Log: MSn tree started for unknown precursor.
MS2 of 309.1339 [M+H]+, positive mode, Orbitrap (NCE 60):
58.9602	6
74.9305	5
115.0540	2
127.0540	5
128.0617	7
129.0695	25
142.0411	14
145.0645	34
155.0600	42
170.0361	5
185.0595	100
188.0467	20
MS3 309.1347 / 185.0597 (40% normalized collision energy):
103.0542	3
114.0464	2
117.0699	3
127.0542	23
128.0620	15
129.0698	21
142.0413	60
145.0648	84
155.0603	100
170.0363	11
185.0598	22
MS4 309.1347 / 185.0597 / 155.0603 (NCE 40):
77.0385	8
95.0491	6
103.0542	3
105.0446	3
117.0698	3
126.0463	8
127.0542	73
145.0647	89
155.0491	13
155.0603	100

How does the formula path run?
C17H17N4O2+, minus C5H8N4 gives C12H9O2+
1. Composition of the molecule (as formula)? C17H16N4O2
2. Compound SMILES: COc1cc2ccccc2cc1C(=O)N1CC(n2nccn2)C1
